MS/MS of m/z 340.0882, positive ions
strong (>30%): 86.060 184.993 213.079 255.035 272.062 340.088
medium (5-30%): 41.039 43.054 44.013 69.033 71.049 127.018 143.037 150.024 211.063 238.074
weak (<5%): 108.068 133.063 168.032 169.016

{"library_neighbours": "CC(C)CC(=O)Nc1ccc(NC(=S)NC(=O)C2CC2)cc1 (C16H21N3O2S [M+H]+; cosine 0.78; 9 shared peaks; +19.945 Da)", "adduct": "[M+H]+", "neutral_mass": "339.0808", "candidate_formulas": "C15H18ClN3O2S (+0.3 ppm), C13H11F6N3O (+0.9 ppm), C23H14ClN (-1.6 ppm), C13H20ClFNO4P (+2.0 ppm); 49 CHNOPSFCl formulas within 5 ppm", "formula": "C15H18ClN3O2S", "groups": "amide; aniline nitrogen; benzene ring; aryl chloride", "smiles": "CCCC(=O)Nc1ccc(Cl)c(NC(=S)NC(=O)C2CC2)c1", "instrument": "Orbitrap ID-X", "collision_energy": "stepped or merged NCE 15/20/30/60"}
